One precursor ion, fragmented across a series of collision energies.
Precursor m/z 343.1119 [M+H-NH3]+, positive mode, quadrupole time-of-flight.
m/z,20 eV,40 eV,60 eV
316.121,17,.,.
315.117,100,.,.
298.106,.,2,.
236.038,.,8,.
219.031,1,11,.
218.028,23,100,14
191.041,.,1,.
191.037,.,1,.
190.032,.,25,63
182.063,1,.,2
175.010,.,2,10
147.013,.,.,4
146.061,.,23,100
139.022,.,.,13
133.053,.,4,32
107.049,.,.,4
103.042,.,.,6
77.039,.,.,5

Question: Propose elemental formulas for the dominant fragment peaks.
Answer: 315.117 C17H19N2O2S+, 218.028 C11H8NO2S+, 190.032 C10H8NOS+, 175.010 C9H5NOS+, 133.053 C8H7NO+
Question: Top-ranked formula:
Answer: C18H21N3O3S
Question: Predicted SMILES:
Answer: COc1ccc(-c2nc(C(=O)NC3(C(N)=O)CCCCC3)cs2)cc1
Question: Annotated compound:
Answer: N-(1-carbamoylcyclohexyl)-2-(4-methoxyphenyl)-1,3-thiazole-4-carboxamide
